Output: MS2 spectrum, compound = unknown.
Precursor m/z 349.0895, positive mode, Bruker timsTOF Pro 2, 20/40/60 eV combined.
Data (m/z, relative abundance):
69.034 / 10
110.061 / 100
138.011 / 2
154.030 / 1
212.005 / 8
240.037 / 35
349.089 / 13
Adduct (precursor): [M+H]+. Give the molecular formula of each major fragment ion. 240.037 C10H11ClN3S+; 212.005 C8H7ClN3S+; 110.061 C6H8NO+. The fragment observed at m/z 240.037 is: C10H11ClN3S+. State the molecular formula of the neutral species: C16H17ClN4OS. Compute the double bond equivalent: 10. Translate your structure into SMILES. CCn1c(SCc2nc(C)oc2C)nnc1-c1cccc(Cl)c1.
